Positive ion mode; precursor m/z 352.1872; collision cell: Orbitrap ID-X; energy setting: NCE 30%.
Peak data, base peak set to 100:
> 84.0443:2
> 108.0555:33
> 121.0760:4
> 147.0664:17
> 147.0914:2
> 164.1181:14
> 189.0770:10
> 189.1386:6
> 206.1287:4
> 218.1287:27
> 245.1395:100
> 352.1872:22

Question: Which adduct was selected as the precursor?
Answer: [M+H]+
Question: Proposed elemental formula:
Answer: C18H21N7O
Question: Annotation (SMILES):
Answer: O=C(CCNc1cnc2cnccn12)N1CCN(c2ccccn2)CC1
Question: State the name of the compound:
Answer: 3-({IMIDAZO[1,2-A]PYRAZIN-3-YL}AMINO)-1-[4-(PYRIDIN-2-YL)PIPERAZIN-1-YL]PROPAN-1-ONE
